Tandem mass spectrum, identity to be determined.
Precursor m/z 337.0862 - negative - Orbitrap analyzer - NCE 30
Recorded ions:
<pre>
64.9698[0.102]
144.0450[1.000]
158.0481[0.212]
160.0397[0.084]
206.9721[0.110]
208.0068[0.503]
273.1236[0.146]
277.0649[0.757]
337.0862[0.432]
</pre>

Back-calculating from [M-H]-, 337.0862 + 1.0073 yields a neutral mass of 338.0935 Da.
5 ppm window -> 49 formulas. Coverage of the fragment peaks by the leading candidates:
C15H18N2O5S -0.5 ppm, 96%
C17H15N4O2P +0.6 ppm, 88%
C8H13ClF2N10O +1.3 ppm, 88%
C9H19N6O4PS +2.6 ppm, 96%
Tie-break: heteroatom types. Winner C15H18N2O5S (-0.5 ppm, RDBE 8); runner-up C9H19N6O4PS needs more element kinds.
Can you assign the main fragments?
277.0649 C13H13N2O3S-, loss of C2H4O2
208.0068 C9H6NO3S-, loss of C6H11NO2
144.0450 C9H6NO-, loss of C6H11NO4S
64.9698 HO2S-, loss of C15H16N2O3
Annotation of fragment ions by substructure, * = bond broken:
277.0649 *C(NS(=O)(=O)c1cnc(-c2ccccc2)o1)C(C)C
208.0068 *S(=O)(=O)c1cnc(-c2ccccc2)o1
144.0450 *c1cnc(-c2ccccc2)o1
Name: methyl (2S)-3-methyl-2-(2-phenyl-1,3-oxazole-5-sulfonamido)butanoate; Formula: C15H18N2O5S; SMILES: COC(=O)C(NS(=O)(=O)c1cnc(-c2ccccc2)o1)C(C)C
